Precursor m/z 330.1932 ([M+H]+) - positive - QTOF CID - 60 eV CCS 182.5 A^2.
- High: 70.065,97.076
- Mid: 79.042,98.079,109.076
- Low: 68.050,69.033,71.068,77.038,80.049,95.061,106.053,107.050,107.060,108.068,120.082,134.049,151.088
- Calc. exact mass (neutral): 329.1852
- Assign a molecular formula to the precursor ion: C17H24N5O2+
- Neutral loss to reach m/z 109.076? C11H15N3O2
- What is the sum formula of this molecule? C17H23N5O2
- What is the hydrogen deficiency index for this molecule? 9
- Structure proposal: Cc1cc(C)n(CCC(=O)N2CCCC2c2noc(C3CC3)n2)n1
